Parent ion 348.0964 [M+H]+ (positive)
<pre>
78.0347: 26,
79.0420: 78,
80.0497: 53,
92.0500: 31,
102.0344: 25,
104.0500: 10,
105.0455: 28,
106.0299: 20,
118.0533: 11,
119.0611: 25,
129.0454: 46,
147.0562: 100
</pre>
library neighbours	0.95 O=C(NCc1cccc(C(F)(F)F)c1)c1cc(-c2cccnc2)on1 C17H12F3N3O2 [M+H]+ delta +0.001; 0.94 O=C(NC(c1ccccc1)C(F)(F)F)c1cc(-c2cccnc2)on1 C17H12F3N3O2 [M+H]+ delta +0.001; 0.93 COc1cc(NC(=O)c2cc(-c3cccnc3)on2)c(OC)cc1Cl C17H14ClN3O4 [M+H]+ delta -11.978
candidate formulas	C17H12F3N3O2 (+2.8 ppm), C14H16ClF6N (+4.5 ppm), C17H18ClN3OS (+9.3 ppm); 89 CHNOPSFCl formulas within 10 ppm
formula	C17H12F3N3O2
precursor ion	C17H13F3N3O2+
smiles	Cc1cc(NC(=O)c2cc(-c3cccnc3)on2)cc(C(F)(F)F)c1
instrument	Bruker timsTOF Pro 2
collision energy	60 eV
ccs	195.1
